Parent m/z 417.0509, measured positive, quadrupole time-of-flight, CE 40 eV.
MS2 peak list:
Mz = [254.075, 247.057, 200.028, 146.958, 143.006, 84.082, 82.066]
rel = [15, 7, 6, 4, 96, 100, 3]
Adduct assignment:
[M+H]+
What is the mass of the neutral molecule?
416.0431
Which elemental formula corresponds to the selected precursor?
C17H19ClFN2O3S2+
What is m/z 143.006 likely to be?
C7H5ClF+
Name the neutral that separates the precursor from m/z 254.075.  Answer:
C4H5NO2S2
What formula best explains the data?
C17H18ClFN2O3S2
Rings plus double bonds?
9
Tentative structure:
O=C(Cc1c(F)cccc1Cl)N1CCC(NS(=O)(=O)c2cccs2)CC1
